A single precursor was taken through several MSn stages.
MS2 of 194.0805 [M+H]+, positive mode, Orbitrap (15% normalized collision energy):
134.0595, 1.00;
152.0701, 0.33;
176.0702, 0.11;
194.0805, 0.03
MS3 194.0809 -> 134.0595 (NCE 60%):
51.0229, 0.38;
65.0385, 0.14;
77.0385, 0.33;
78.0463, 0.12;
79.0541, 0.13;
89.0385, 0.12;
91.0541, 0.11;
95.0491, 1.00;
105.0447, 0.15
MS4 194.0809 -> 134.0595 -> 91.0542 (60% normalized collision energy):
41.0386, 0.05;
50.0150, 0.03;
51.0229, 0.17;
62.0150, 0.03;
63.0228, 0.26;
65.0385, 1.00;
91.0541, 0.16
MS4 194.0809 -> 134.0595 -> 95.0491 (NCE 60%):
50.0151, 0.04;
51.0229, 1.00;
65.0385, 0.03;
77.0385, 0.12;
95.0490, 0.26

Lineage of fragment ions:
C10H12NO3+ -(C2H4O2)-> C8H8NO+ -(CHNO)-> C7H7+
C10H12NO3+ -(C2H4O2)-> C8H8NO+ -(C2HN)-> C6H7O+
Top-ranked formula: C10H11NO3. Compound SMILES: CC(=O)N(C)c1ccccc1C(=O)O.
